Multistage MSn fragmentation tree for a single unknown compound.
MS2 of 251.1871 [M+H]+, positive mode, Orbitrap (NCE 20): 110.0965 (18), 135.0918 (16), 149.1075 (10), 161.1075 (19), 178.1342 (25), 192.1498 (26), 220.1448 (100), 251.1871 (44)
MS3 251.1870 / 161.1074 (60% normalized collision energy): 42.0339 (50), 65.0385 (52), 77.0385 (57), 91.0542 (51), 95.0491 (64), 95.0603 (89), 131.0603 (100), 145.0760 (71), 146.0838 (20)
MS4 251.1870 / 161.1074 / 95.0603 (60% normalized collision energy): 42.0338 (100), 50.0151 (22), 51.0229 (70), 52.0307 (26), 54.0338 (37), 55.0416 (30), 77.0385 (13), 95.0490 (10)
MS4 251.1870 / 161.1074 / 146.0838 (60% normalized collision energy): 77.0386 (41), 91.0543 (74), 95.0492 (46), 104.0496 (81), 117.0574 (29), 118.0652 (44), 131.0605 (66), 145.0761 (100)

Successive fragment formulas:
C13H23N4O+, minus C3H10N2O gives C10H13N2+, minus C5H6 gives C5H7N2+
C13H23N4O+, minus C3H10N2O gives C10H13N2+, minus CH3 gives C9H10N2+
1. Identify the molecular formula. C13H22N4O
2. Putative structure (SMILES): CC(=O)NCC1CCCN(C)C1c1cnn(C)c1
